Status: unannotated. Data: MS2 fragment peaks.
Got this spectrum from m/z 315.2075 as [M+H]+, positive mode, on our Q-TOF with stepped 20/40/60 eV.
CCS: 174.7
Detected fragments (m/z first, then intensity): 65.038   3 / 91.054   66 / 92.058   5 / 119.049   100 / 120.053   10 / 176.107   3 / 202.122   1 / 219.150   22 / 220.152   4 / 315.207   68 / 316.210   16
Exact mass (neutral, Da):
314.1994
Elemental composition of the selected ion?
C19H27N2O2+
Assign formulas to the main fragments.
219.150 C13H19N2O+; 119.049 C8H7O+; 91.054 C7H7+
Give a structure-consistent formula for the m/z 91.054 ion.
C7H7+
Which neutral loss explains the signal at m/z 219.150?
C6H8O
Elemental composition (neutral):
C19H26N2O2
Sum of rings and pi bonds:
8
Which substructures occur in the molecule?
amide; benzene ring
Any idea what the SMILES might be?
Cc1cccc(C(=O)N2CCCN(C(=O)CCC3CC3)CC2)c1
